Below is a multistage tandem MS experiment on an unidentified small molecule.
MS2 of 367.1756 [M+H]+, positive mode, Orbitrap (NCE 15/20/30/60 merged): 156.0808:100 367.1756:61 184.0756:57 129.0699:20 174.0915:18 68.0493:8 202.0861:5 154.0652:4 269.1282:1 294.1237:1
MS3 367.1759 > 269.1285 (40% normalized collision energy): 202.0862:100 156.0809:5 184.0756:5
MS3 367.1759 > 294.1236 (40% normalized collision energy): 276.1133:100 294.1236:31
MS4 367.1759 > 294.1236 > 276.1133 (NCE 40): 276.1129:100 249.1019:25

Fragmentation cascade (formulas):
C20H23N4O3+ -(C4H6N2O)-> C16H17N2O2+
C20H23N4O3+ -(C3H7NO)-> C17H16N3O2+ -(H2O)-> C17H14N3O+
formula: C20H22N4O3
smiles: c1(C(=O)N2CC(O)CC2c2nnc(CC)o2)cc2ccc(C)cc2nc1C
